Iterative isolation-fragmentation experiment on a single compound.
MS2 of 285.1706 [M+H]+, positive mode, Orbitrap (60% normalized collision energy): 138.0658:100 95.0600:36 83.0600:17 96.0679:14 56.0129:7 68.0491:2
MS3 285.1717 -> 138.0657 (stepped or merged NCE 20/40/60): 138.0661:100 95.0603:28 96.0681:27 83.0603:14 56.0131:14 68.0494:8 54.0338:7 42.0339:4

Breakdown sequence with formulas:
C16H21N4O+ -(C10H13N)-> C6H8N3O+
Formula: C16H20N4O
Smiles: Cn1cncc1CNC(=O)N1CCC(c2ccccc2)C1
Name: N-[(1-methyl-1H-imidazol-5-yl)methyl]-3-phenylpyrrolidine-1-carboxamide
